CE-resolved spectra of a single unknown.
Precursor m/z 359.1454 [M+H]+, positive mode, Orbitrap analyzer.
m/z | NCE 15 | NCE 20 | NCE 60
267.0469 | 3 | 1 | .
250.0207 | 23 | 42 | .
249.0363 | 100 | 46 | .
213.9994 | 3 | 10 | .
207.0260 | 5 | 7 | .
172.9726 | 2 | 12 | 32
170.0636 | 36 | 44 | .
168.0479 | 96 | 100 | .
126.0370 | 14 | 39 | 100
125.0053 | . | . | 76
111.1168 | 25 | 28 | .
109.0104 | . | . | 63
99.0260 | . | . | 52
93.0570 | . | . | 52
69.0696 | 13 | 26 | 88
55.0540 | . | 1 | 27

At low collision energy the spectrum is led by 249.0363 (C8H13N2O3S2+); at high energy, 126.0370 (C6H8NS+) takes over.
- Predicted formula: C16H26N2O3S2
- Suggested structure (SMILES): CC(=O)NCCc1ccc(S(=O)(=O)NC2CCCCCCC2)s1
